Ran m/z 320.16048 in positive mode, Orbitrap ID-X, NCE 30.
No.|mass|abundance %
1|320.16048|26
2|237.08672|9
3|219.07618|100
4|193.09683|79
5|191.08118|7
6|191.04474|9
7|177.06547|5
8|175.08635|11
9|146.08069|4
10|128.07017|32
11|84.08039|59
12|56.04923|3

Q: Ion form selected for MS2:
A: [M+H]+
Q: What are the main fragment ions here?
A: 219.07618 C11H11N2O3+; 193.09683 C10H13N2O2+; 191.08118 C10H11N2O2+; 191.04474 C9H7N2O3+; 177.06547 C9H9N2O2+; 175.08635 C10H11N2O+; 128.07017 C6H10NO2+; 84.08039 C5H10N+
Q: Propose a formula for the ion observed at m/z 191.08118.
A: C10H11N2O2+
Q: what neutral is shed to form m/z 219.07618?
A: C5H11NO
Q: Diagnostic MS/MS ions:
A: 84.08039 = tetrahydropyridinium (piperidine type)
Q: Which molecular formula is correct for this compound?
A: C16H21N3O4
Q: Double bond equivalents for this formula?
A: 8
Q: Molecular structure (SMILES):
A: COC(=O)c1cnc2c(c1)CCCN2C(=O)N1CCCC(O)C1
